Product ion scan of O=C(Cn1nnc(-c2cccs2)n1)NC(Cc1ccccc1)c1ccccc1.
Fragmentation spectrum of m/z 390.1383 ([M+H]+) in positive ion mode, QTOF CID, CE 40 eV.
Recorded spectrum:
M/Z        Int.       annotation
================================
103.0546   0.20       C8H7+
115.0546   0.07
165.0706   0.11
166.0781   0.35
178.0779   0.06
179.0860   0.09       C14H11+
181.1019   1.00       C14H13+
193.1015   0.08
Ion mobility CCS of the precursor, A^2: 199.8
